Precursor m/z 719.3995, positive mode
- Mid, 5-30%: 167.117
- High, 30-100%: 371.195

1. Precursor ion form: [2M+Na]+
2. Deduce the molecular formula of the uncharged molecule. C19H28N2O4
3. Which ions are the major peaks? 371.195 C19H28N2NaO4+, 167.117 C7H16N2NaO+
4. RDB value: 7
5. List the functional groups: amide, methoxy, benzene ring
6. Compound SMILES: CC=Cc1ccc(OCC(=O)N(C)CC(=O)NC(C)(C)C)c(OC)c1
7. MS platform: Bruker timsTOF Pro 2
8. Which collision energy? 40 eV
9. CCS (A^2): 280.6
